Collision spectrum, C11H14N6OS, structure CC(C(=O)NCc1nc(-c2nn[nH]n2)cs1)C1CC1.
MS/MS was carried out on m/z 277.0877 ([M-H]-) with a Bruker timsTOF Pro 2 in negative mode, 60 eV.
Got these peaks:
over 30%: 68.9805 [C3HS-] 124.0103 [C5H4N2S-]
5 to 30%: 70.9834 81.9754 [C3NS-] 83.9929 [C3H2NS-] 96.9992 [C4H3NS-] 98.0077 [C4H4NS-] 108.9877 [C4HN2S-] 111.0018 [C4H3N2S-] 123.0022 [C5H3N2S-] 130.0678 152.0179 [C7H6NOS-]
